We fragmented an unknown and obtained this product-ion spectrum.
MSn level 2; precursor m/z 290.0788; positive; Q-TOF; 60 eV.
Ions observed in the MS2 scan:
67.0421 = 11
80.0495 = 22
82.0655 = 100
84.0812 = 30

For [M+H]+ the neutral molecule weighs 290.0788 - 1.0073 = 289.0715.
The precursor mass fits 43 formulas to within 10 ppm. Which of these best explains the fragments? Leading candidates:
C8H14F3N3O3S +2.5 ppm, 100%
C14H15N3S2 +2.7 ppm, 100%
C19H9F2N +4.2 ppm, 100%
C13H11N3O5 +5.7 ppm, 100%
C18H11NO3 -8.2 ppm, 100%
Both C8H14F3N3O3S and C14H15N3S2 annotate the same product ions, yet the formula is C8H14F3N3O3S (+2.5 ppm, RDBE 2).
Interpretation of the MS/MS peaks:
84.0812 C5H10N+, loss of C3H5F3N2O3S; tetrahydropyridinium (piperidine type)
82.0655 C5H8N+, loss of C3H7F3N2O3S
80.0495 C5H6N+, loss of C3H9F3N2O3S
67.0421 C4H5N+, loss of C4H10F3N2O3S
Everything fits NS(=O)(=O)N1CCC(C(=O)NCC(F)(F)F)CC1, a C8H14F3N3O3S molecule.
